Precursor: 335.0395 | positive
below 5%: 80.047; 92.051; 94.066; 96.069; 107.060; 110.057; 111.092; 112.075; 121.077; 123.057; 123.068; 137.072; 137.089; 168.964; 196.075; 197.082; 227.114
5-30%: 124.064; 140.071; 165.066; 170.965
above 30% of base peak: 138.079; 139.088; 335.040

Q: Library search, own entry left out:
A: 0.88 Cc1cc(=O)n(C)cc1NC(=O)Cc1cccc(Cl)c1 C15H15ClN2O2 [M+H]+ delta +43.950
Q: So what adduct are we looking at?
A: [M+H]+
Q: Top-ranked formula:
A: C15H15BrN2O2
Q: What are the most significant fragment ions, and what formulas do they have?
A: 165.066 C8H9N2O2+; 139.088 C7H11N2O+; 138.079 C7H10N2O+; 124.064 C6H8N2O+; 94.066 C6H8N+
Q: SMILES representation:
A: c1ccc(CC(=O)Nc2cn(C)c(=O)cc2C)c(Br)c1
Q: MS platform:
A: Bruker timsTOF Pro 2
Q: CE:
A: 40 eV
Q: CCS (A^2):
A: 167.6
